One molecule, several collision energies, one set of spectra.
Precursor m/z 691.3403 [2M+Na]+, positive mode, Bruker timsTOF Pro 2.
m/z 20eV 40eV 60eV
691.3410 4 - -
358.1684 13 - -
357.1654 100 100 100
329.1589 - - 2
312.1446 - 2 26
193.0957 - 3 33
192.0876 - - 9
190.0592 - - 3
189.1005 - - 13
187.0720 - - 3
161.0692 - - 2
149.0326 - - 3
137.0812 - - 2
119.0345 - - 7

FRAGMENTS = 357.1654 C15H22N6NaO3+
FORMULA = C15H22N6O3
SMILES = Cc1cc(Cn2nnc(C(=O)NC(C)(C(N)=O)C(C)C)c2C)on1
